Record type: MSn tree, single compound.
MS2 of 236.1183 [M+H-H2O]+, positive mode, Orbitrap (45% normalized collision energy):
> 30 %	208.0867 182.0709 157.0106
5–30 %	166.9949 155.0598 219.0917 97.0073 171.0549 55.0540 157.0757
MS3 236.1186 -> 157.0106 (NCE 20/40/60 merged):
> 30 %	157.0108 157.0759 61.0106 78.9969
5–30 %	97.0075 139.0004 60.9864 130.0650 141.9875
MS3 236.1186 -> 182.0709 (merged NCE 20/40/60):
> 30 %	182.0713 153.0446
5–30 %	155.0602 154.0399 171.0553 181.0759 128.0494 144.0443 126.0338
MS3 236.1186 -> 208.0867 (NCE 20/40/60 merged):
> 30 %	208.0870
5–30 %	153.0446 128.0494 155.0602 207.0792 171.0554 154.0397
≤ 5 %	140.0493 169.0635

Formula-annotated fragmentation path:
C15H14N3+ -(C4H6)-> C11H8N3+
C15H14N3+ -(C2H4)-> C13H10N3+
Proposed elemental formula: C15H15N3O
Write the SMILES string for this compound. N#Cc1cc2ccccc2nc1N1CCC(O)CC1
